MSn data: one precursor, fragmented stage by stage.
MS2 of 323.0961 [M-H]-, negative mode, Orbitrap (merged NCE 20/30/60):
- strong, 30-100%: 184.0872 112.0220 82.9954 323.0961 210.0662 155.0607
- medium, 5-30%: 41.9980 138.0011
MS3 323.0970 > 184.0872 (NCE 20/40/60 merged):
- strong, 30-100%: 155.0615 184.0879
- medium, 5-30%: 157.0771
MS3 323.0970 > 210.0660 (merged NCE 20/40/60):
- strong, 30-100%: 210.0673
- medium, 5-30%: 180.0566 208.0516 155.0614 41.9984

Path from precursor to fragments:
C17H15N4OS- -(C6H5NOS)-> C11H10N3-
C17H15N4OS- -(C5H7NS)-> C12H8N3O-
{"formula": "C17H16N4OS", "smiles": "O=C(NCc1cccs1)NCc1cccnc1-c1cccnc1"}
